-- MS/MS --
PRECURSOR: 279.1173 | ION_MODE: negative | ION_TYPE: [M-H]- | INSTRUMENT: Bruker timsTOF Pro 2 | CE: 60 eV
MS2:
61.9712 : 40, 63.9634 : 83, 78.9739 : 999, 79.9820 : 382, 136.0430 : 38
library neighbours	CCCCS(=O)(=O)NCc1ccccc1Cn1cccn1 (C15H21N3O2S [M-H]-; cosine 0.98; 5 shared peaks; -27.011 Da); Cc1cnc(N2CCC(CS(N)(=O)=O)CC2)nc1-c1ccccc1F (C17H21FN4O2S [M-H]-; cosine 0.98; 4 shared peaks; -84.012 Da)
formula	C14H20N2O2S
fragments	136.0430 C4H10NO2S-; 79.9820 H2NO2S-; 78.9739 HNO2S-; 63.9634 O2S-; 61.9712 NOS-
name	N-[2-(1H-indol-3-yl)ethyl]butane-1-sulfonamide
smiles	CCCCS(=O)(=O)NCCc1c[nH]c2ccccc12
